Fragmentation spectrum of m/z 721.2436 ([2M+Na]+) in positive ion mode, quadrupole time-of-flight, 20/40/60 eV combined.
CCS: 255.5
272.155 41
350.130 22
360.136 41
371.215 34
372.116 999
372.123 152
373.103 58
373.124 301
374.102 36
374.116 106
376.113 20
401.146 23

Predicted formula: C17H20FN3O2S
